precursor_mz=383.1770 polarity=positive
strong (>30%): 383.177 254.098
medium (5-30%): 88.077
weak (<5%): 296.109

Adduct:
[M+H]+
Neutral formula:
C22H23FN2O3
What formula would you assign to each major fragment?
296.109 C18H15FNO2+; 254.098 C16H13FNO+; 88.077 C4H10NO+
Which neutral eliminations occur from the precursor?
C4H9NO (morpholine) to 296.109
RDBE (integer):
12
Resolved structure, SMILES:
COc1ccc(-c2[nH]c3ccc(F)cc3c2CCC(=O)N2CCOCC2)cc1
Instrument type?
Bruker timsTOF Pro 2
Collision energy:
20 eV
CCS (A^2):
191.2
